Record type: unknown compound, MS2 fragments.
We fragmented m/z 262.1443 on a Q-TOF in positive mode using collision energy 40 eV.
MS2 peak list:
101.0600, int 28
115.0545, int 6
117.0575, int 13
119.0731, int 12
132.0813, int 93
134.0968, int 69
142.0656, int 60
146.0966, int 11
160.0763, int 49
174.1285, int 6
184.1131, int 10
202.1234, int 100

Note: [M+H]+ assumed; M = 262.1443 - 1.0073 = 261.1370 Da.
Of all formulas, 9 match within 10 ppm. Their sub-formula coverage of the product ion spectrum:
C15H19NO3 +2.0 ppm, 100%
C9H20N5O2P +6.0 ppm, 73%
C13H16FN5 -7.5 ppm, 61%
C8H16FN7O2 +7.9 ppm, 100%
Equal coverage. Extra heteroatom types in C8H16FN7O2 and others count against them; C15H19NO3 stands (+2.0 ppm, RDBE 7).
Product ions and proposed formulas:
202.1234 C13H16NO+, loss of C2H4O2
160.0763 C10H10NO+, loss of C5H10O2
142.0656 C10H8N+, loss of C5H12O3
134.0968 C9H12N+, loss of C6H8O3
132.0813 C9H10N+, loss of C6H10O3
Substructure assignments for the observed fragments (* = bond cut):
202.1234 *CCCC(=O)N1CCc2cc(C)ccc21
160.0763 *C(=O)N1CCc2cc(C)ccc21
134.0968 *N1CCc2cc(C)ccc21
132.0813 *N1CCc2cc(C)ccc21
Hence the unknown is COC(=O)CCCC(=O)N1CCc2cc(C)ccc21, corresponding to C15H19NO3.
